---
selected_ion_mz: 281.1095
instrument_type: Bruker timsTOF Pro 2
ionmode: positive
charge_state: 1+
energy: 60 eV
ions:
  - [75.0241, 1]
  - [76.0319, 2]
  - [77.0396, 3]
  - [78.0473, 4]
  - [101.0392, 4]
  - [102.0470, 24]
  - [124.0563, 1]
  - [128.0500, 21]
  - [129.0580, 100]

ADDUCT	[M+H]+
FORMULA	C17H13FN2O
FRAGMENTS	128.0500 C9H6N+
SMILES	Cc1ccc(F)c(NC(=O)c2ccc3ncccc3c2)c1
